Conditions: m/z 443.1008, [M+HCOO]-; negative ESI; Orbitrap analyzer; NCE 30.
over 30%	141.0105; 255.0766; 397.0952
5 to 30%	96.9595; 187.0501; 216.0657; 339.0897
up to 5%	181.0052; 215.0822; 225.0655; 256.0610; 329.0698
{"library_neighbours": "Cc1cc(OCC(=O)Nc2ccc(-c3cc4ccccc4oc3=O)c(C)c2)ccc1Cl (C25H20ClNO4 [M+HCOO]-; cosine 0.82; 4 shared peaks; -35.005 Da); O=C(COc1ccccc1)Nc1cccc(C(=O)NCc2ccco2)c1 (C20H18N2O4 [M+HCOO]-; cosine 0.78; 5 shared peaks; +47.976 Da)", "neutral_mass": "398.1033", "formula": "C21H19ClN2O4", "smiles": "Cc1ccc(NC(=O)c2ccco2)cc1NC(=O)COc1ccc(Cl)cc1C"}
